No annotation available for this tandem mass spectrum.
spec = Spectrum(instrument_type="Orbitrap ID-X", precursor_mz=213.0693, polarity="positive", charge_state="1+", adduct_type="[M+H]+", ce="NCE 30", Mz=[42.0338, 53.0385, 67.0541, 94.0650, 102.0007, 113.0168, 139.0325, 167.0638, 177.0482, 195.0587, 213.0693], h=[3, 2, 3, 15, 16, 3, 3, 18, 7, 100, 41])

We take [M+H]+, so the intact neutral weighs 213.0693 - 1.0073 = 212.0620 Da.
Mass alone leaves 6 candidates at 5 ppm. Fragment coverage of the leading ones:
C9H12N2O2S +0.4 ppm, 100%
C7H6F2N6 -0.8 ppm, 13%
C8H14ClFO3 +2.2 ppm, 71%
Discriminating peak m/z 94.0650: C9H12N2O2S explains as C6H8N+; C8H14ClFO3 has no candidate.
Formula C9H12N2O2S matches the most product ion signal (+0.4 ppm, 5 rings plus double bonds).
The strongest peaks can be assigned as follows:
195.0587 C9H11N2OS+, loss of water (H2O)
177.0482 C9H9N2S+, loss of two waters (H4O2)
167.0638 C8H11N2S+, loss of formic acid (or H2O + CO) (CH2O2)
94.0650 C6H8N+, loss of C3H5NO2S
Fragmentation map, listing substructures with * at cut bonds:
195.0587 *C(=O)C1CCCN(c2nccs2)C1
167.0638 *C1CCCN(c2nccs2)C1
The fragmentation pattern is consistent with O=C(O)C1CCCN(c2nccs2)C1, formula C9H12N2O2S.
